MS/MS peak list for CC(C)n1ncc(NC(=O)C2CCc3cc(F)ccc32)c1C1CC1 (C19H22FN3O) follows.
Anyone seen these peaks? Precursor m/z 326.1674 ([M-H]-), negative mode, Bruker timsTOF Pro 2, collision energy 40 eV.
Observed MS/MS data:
ProductMz	rel. int. (%)
148.051	100
121.064	14
133.046	5
183.011	3
CCS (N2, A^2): 184.3
